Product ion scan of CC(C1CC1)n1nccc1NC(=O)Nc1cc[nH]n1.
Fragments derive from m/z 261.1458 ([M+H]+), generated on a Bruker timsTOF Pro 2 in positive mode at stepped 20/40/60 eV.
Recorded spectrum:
masses = { 82.041,84.056,110.036,152.119,178.098,193.084,261.147 };
heights = { 5,100,36,7,27,64,6 };
label = ["C3H4N3+","C3H6N3+","C4H4N3O+","C8H14N3+","C9H12N3O+","C7H9N6O+","C12H17N6O+"]
